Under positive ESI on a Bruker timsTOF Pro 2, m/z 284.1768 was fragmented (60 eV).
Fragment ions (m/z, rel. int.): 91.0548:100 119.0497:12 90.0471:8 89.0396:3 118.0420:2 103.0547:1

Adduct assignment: [M+H]+. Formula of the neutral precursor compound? C17H21N3O. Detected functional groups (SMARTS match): amide, benzene ring, imidazole. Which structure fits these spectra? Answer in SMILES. CC(C)C1CCN1C(=O)c1cccc(Cn2ccnc2)c1.
